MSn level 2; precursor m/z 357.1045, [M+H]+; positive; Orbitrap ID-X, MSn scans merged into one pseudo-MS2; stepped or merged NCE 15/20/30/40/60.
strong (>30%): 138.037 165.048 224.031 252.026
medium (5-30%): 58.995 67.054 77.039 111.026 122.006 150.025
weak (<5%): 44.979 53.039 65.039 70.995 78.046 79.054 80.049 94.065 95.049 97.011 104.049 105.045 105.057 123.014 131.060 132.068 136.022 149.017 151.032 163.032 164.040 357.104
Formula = C14H20N4O3S2
Smiles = Cc1sc2nc(SCC(=O)NCCOCCO)nc(N)c2c1C
